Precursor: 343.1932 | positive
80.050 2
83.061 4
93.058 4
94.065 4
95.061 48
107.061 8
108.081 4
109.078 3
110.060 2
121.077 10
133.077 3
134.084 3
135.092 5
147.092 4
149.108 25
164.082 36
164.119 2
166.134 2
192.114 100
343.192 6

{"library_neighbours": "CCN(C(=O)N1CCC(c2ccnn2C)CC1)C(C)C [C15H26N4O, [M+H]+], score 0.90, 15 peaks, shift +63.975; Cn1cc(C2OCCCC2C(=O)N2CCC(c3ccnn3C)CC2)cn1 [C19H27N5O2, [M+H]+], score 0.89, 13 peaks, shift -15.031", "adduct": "[M+H]+", "formula": "C19H23FN4O", "fragments": "192.114 C10H14N3O+, 164.082 C8H10N3O+, 149.108 C9H13N2+, 147.092 C9H11N2+, 135.092 C8H11N2+, 107.061 C6H7N2+, 95.061 C5H7N2+, 94.065 C6H8N+", "rdbe": "10", "name": "N-[(1R,2S)-2-(3-fluorophenyl)cyclopropyl]-4-(3-methyl-1H-pyrazol-4-yl)piperidine-1-carboxamide", "smiles": "c1(C2CCN(C(=O)NC3CC3c3cccc(F)c3)CC2)c[nH]nc1C", "instrument": "Bruker timsTOF Pro 2", "collision_energy": "stepped 20/40/60 eV", "ccs": "192.8"}
